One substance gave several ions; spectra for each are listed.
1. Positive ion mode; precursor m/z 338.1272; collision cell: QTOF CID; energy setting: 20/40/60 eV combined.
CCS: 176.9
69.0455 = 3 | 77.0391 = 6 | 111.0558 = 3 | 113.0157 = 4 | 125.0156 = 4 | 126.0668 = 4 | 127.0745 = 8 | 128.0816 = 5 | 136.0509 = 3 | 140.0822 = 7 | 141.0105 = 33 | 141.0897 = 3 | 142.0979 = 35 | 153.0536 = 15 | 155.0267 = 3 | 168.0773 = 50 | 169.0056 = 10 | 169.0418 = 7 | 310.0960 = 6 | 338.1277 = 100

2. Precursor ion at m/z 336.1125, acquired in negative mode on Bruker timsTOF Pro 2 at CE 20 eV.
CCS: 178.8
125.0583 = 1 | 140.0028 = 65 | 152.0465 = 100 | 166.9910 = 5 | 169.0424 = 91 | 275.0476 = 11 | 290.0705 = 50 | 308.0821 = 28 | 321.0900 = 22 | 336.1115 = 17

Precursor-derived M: 337.1199 from 338.1272 as [M+H]+, 337.1198 from 336.1125 as [M-H]-.
FORMULA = C16H20ClN3O3
FRAGMENTS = from the [M-H]- precursor, 321.0900 C15H16ClN3O3-; 308.0821 C14H15ClN3O3-; 290.0705 C14H13ClN3O2-; 169.0424 C9H10ClO-; 152.0465 C6H6N3O2-
SMILES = CCOc1c(Cl)cccc1CC(=O)Nc1c(C)nn(C)c1OC
